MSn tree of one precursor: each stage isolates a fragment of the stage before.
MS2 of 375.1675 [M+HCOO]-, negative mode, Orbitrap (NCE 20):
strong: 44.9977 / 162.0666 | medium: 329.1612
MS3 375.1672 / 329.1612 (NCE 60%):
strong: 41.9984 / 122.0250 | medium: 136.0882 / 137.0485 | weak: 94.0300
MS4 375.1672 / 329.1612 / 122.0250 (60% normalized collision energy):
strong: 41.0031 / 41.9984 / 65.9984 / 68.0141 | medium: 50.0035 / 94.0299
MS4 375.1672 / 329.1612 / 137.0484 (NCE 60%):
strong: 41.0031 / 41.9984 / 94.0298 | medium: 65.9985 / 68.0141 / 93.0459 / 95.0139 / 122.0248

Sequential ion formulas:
C18H23N4O5-, minus CH2O2 gives C17H21N4O3-, minus C10H14N3O gives C7H7NO2-
Formula	C17H22N4O3
Smiles	O=C(Nc1ccc(OCC)c(OC)c1)NC1CCc2[nH]ncc2C1
